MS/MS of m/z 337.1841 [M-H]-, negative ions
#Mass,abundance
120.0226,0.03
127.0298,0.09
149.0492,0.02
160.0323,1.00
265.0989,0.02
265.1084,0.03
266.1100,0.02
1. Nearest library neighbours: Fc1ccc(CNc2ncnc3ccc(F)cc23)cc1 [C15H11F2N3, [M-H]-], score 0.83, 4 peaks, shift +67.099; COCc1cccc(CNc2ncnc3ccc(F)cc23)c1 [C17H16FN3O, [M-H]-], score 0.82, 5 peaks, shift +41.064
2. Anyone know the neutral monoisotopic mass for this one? 338.1907
3. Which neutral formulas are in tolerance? C20H23FN4 (+2.1 ppm), C13H31N4O2PS (+2.5 ppm), C12H30N6OS2 (-2.6 ppm), C16H29ClF2N2O (-6.7 ppm); 31 CHNOPSFCl formulas within 10 ppm
4. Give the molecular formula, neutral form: C20H23FN4
5. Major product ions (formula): 127.0298 C8H3N2-
6. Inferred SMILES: n1cnc2ccc(F)cc2c1NCc1cccc(CN(CC)CC)c1
7. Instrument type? Bruker timsTOF Pro 2
8. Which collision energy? 60 eV
9. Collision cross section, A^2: 187.2
